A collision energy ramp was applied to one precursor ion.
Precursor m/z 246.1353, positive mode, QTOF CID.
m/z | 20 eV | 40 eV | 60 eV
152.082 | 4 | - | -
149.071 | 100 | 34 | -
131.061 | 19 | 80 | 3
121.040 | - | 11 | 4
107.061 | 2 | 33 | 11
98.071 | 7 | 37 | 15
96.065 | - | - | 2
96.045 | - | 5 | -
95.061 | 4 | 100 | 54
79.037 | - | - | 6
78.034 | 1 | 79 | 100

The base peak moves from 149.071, C8H9N2O+, at the lowest energy to 78.034, C5H4N+, at the highest.
- So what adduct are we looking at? [M+H]+
- Product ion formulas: 149.071 C8H9N2O+; 131.061 C8H7N2+; 121.040 C6H5N2O+; 107.061 C6H7N2+; 98.071 C4H8N3+; 95.061 C5H7N2+; 78.034 C5H4N+
- Formula: C12H15N5O
- Propose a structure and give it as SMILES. Cc1nc(C)n(CCC(=O)Nc2ccccn2)n1
